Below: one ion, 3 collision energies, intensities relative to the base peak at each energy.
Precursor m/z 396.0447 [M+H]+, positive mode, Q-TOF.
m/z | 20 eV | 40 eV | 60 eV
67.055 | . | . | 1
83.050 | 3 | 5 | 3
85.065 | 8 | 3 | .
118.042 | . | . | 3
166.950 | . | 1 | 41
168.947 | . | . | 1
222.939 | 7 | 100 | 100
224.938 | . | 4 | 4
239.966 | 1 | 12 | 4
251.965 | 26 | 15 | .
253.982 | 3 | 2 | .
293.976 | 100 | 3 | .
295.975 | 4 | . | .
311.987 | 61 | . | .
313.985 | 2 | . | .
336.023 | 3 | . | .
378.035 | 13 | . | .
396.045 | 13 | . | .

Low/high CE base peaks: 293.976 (C12H9BrNO3+) / 222.939 (C9H4BrO2+).
{"fragments": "378.035 C17H17BrNO4+; 311.987 C12H11BrNO4+; 293.976 C12H9BrNO3+; 251.965 C10H7BrNO2+; 239.966 C9H7BrNO2+; 222.939 C9H4BrO2+; 166.950 C7H4Br+", "formula": "C17H18BrNO5", "smiles": "O=C(O)CCN(C(=O)c1cc2cc(Br)ccc2o1)C1CCOCC1"}
